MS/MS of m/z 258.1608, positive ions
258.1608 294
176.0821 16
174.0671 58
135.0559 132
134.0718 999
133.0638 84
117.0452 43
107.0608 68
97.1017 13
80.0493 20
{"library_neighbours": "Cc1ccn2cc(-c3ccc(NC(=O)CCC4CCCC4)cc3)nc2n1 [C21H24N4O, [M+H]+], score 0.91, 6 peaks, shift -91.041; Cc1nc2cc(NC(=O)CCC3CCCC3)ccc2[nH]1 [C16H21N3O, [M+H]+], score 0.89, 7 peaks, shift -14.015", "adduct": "[M+H]+", "candidate_formulas": "C15H19N3O (+2.8 ppm), C13H24NO2P (-3.7 ppm), C14H24ClNO (-4.3 ppm), C9H21F2N3O3 (-6.1 ppm), C8H16FN9 (+8.8 ppm); 8 CHNOPSFCl formulas within 10 ppm", "formula": "C15H19N3O", "fragments": "174.0671 C9H8N3O+; 134.0718 C7H8N3+; 117.0452 C7H5N2+", "smiles": "O=C(CC1CCCCC1)Nc1ccc2nc[nH]c2c1", "instrument": "Bruker timsTOF Pro 2", "collision_energy": "40 eV", "ccs": "173.1"}
